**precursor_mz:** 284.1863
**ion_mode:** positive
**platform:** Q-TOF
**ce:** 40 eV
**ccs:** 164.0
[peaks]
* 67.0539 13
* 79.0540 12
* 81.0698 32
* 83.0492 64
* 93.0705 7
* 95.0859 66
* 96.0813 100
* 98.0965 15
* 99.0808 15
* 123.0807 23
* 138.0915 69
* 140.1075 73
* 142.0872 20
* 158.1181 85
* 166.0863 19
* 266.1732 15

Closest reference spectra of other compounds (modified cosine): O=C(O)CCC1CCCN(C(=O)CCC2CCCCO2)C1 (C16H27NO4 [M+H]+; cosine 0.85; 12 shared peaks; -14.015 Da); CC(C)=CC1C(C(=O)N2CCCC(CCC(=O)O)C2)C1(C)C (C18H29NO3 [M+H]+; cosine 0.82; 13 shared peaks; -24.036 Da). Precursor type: [M+H]+. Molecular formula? C15H25NO4. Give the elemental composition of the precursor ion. C15H26NO4+. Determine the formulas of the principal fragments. 158.1181 C8H16NO2+; 140.1075 C8H14NO+; 96.0813 C6H10N+. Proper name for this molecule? 2-{1-[2-(oxan-4-yl)acetyl]azepan-4-yl}acetic acid. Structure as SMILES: O=C(O)CC1CCCN(C(=O)CC2CCOCC2)CC1.
